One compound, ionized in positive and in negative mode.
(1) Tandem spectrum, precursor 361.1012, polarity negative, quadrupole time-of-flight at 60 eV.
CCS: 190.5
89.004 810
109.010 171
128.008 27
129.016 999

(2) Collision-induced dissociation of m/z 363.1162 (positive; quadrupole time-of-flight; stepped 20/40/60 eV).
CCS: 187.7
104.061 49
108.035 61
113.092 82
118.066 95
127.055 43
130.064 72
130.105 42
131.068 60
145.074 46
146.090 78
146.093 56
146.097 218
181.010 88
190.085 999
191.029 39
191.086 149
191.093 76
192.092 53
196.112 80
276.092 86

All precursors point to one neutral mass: 362.1085 from 361.1012 as [M-H]-, 362.1089 from 363.1162 as [M+H]+.
{"formula": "C18H16F2N2O4", "fragments": "from the [M+H]+ precursor, 191.093 C11H13NO2+; 190.085 C11H12NO2+; 181.010 C9H3F2O2+; 130.064 C9H8N+; 118.066 C8H8N+", "smiles": "CC(NC(=O)c1c(O)cc(F)cc1F)c1ccc(N2CCOC2=O)cc1"}
